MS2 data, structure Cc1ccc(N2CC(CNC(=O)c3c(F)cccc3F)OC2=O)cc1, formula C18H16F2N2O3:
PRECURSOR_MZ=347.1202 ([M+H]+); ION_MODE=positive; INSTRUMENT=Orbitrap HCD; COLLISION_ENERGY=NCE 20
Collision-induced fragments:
strong (>30%): 141.0146 146.0963
medium (5-30%): 120.0806 158.0412 196.0567 303.1304 347.1195
weak (<5%): 190.0861
